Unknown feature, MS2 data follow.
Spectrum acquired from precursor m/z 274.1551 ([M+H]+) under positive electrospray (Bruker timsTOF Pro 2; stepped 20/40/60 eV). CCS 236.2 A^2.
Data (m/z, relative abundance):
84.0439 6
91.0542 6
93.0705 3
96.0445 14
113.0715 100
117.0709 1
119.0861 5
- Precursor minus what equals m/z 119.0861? C6H9N3O2
- Best-fit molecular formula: C15H19N3O2
- So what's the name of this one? 3-[(5-methyl-1,2-oxazol-3-yl)methyl]-1-[2-(2-methylphenyl)ethyl]urea
- Deduced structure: n1oc(C)cc1CNC(=O)NCCc1ccccc1C
